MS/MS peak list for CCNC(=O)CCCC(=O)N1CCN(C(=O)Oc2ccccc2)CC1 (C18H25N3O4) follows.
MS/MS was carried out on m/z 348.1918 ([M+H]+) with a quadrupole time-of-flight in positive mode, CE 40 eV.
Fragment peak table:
113.0716[11] [C5H9N2O+] 114.0918[46] [C6H12NO+]
139.0507[2] [C6H7N2O2+] 142.0869[14] [C7H12NO2+]
190.0870[11] [C11H12NO2+] 191.0844[3]
207.1130[4] [C11H15N2O2+] 275.1396[100] [C15H19N2O3+]
303.1351[5] [C16H19N2O4+]
